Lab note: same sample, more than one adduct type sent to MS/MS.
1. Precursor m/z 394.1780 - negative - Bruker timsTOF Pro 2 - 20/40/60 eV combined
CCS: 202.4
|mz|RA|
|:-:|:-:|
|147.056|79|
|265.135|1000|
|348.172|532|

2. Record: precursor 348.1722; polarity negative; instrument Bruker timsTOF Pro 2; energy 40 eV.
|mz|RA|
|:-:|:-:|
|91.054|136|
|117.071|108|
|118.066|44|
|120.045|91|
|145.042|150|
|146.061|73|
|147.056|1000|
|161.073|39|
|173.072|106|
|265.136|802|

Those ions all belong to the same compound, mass 349.1798 from 394.1780 as [M+HCOO]-; 349.1795 from 348.1722 as [M-H]-.
formula: C21H23N3O2
fragments: from the [M-H]- precursor, 265.136 C17H17N2O-; 147.056 C8H7N2O-; 145.042 C8H5N2O-; 117.071 C9H9-; 91.054 C7H7-
smiles: O=C(Nc1cccc(C(=O)N2CC(Cc3ccccc3)C2)c1)NC1CC1
